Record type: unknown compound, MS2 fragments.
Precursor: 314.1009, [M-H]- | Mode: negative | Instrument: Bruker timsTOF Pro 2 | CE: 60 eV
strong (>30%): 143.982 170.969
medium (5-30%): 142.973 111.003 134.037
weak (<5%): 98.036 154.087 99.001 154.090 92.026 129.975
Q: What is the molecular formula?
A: C13H21N3O2S2
Q: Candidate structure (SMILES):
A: CSc1sc(NC(=O)CNC(=O)CC(C)(C)C)nc1C
